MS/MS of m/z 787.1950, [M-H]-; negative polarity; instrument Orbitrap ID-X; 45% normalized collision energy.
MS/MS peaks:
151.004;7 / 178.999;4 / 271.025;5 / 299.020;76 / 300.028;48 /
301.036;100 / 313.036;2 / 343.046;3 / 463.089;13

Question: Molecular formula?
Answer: C33H40O22
Question: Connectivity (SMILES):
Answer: O=c1c(OC2OC(CO)C(O)C(O)C2O)c(-c2ccc(O)c(O)c2)oc2cc(OC3OC(COC4OC(CO)C(O)C(O)C4O)C(O)C(O)C3O)cc(O)c12
Question: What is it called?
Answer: Quercetin 3-O-beta-D-glucose-7-O-beta-D-gentiobioside
